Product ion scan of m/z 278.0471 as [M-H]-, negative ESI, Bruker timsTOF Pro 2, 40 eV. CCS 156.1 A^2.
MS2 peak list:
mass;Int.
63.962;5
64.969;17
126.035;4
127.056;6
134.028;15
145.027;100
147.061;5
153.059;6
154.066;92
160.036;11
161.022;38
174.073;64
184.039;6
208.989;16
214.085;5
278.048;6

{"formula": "C11H12F3NO2S", "smiles": "S(=O)(=O)(NCC1CC1)c1ccc(C(F)(F)F)cc1"}
